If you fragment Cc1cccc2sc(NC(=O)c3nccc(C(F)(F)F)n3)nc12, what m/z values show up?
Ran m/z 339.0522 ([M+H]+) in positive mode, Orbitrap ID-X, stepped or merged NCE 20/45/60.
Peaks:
99.0352 (4), 104.0494 (2), 141.0294 (7), 148.0215 (6), 149.0320 (39), 163.0319 (3), 164.0164 (6), 165.0271 (19), 166.0322 (3), 191.0273 (51), 193.0220 (4), 321.0416 (4), 339.0518 (100)
